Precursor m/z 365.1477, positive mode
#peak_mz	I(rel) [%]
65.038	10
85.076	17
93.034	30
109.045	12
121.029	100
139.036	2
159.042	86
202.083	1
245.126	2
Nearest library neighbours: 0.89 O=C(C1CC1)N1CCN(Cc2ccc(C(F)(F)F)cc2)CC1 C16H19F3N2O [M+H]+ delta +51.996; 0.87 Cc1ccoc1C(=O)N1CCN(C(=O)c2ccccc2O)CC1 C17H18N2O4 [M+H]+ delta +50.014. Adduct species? [M+H]+. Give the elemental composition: C19H19F3N2O2. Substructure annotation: amide, phenol, tertiary amine, benzene ring, piperazine, trifluoromethyl. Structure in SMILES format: O=C(c1ccccc1O)N1CCN(Cc2ccc(C(F)(F)F)cc2)CC1. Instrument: Bruker timsTOF Pro 2. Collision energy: 60 eV. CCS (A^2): 187.8.
